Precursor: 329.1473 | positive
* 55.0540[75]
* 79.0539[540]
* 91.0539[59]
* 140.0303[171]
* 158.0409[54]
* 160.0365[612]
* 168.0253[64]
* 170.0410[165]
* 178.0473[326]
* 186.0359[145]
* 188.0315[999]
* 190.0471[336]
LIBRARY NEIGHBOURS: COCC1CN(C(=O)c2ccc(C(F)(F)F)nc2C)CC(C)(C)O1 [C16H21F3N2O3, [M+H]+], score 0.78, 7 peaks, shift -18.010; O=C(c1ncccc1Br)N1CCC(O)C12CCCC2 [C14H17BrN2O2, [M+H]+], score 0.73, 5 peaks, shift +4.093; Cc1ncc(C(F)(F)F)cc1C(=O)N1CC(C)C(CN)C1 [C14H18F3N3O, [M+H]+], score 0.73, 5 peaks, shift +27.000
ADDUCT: [M+H]+
FORMULA: C16H19F3N2O2
FRAGMENTS: 190.0471 C8H7F3NO+; 188.0315 C8H5F3NO+; 160.0365 C7H5F3N+; 140.0303 C7H4F2N+; 79.0539 C6H7+
GROUPS: amide, alcohol, pyridine, pyrrolidine, trifluoromethyl
SMILES: Cc1nc(C(F)(F)F)ccc1C(=O)N1CCC(O)C12CCCC2
INSTRUMENT: Orbitrap ID-X
COLLISION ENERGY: 60% (normalized)
